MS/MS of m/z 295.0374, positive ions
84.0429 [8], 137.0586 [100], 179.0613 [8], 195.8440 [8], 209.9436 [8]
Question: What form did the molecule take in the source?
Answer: [M+H-CH3OH]+
Question: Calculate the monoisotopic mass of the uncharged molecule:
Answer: 326.0573
Question: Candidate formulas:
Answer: C8H15ClN6O4S (-0.2 ppm), C8H14F4N2O5S (+1.2 ppm), C13H14N2O6S (-2.8 ppm), C13H20ClFO2S2 (-4.3 ppm), C16H13F3O2S (-7.7 ppm); 100 CHNOPSFCl formulas within 10 ppm
Question: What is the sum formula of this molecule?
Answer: C13H14N2O6S
Question: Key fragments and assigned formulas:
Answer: 137.0586 C8H9O2+; 84.0429 C4H6NO+
Question: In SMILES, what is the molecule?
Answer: COC(=O)c1cc(S(=O)(=O)Nc2c(C)noc2C)ccc1O
Question: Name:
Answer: methyl 5-[(3,5-dimethyl-1,2-oxazol-4-yl)sulfamoyl]-2-hydroxybenzoate
Question: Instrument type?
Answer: Bruker timsTOF Pro 2
Question: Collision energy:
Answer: 60 eV
Question: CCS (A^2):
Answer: 175.2
